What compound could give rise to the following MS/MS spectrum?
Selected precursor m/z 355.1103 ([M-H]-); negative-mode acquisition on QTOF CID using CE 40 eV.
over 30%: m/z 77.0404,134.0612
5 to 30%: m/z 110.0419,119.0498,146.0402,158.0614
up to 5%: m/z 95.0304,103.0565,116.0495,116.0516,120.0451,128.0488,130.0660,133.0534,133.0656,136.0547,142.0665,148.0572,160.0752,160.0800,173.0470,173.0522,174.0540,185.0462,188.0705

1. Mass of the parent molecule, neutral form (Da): 356.1172
2. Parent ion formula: C19H16FN2O4-
3. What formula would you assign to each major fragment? 158.0614 C10H8NO-; 146.0402 C9H5FN-; 134.0612 C8H8NO-; 119.0498 C8H7O-; 110.0419 C6H5FN-
4. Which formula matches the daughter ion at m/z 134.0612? C8H8NO-
5. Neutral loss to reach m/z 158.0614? C9H8FNO3
6. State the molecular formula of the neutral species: C19H17FN2O4
7. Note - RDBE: 12
8. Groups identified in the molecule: carboxylic acid, amide, lactam, benzene ring, aryl fluoride
9. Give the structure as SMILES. CN(C(=O)c1ccc(C(=O)O)cc1)C1CCN(c2ccccc2F)C1=O
